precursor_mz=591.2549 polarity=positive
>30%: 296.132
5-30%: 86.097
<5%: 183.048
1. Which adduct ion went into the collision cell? [2M+H]+
2. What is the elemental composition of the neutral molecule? C15H21NO3S
3. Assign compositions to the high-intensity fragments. 296.132 C15H22NO3S+; 86.097 C5H12N+
4. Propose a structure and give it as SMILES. c1(CC(=O)N2CCCCC2)cccc(S(=O)(=O)CC)c1
5. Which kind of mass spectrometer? Bruker timsTOF Pro 2
6. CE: 20/40/60 eV combined
7. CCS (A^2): 228.3
